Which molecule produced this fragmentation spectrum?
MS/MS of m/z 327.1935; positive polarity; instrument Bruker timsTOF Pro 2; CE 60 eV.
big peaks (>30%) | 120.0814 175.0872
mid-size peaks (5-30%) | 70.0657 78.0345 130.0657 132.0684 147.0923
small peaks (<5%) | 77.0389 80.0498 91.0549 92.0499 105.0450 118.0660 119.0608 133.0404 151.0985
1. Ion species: [M+H]+
2. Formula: C17H22N6O
3. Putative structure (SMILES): CCc1nnc2n1CCN(C(=O)c1ccc(N3CCCC3)nc1)C2
4. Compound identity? 5-{3-ethyl-5H,6H,7H,8H-[1,2,4]triazolo[4,3-a]pyrazine-7-carbonyl}-2-(pyrrolidin-1-yl)pyridine
